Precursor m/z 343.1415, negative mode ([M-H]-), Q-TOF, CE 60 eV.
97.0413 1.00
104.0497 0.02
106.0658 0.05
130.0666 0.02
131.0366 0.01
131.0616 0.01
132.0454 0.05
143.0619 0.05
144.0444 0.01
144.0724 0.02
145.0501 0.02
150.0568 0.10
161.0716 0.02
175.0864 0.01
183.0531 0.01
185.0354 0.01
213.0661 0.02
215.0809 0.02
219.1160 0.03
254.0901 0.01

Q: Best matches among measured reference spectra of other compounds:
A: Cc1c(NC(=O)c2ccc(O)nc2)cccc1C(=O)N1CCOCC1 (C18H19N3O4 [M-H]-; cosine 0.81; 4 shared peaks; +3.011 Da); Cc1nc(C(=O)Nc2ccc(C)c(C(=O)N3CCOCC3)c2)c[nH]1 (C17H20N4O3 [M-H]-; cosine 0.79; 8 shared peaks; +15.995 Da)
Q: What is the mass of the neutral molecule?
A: 344.1485
Q: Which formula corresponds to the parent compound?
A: C17H20N4O4
Q: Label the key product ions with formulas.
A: 132.0454 C8H6NO-; 106.0658 C7H8N-; 97.0413 C4H5N2O-
Q: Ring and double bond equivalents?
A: 10
Q: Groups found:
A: amide; benzene ring; morpholine; imidazole
Q: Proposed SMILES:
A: Cc1ccc(NC(=O)c2c[nH]c(=O)n2C)cc1C(=O)N1CCOCC1
